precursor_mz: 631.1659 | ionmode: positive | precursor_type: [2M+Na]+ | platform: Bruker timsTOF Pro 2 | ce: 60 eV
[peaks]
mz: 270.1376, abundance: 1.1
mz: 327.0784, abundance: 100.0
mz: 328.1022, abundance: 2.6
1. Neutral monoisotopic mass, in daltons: 304.0882
2. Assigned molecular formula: C15H16N2O3S
